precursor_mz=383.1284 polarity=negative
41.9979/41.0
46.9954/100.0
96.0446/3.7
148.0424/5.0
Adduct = [M-H]-
Neutral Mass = 384.1355
Formula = C17H24N2O6S
Groups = carboxylic acid; amide; methoxy; thioether; benzene ring
Smiles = COc1ccc(C(=O)NCCC(=O)NC(CCSC)C(=O)O)cc1OC
Name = N-((3,4-dimethoxyphenyl)carbonyl)-beta-alanylmethionine
Instrument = Orbitrap ID-X
Collision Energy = NCE 60
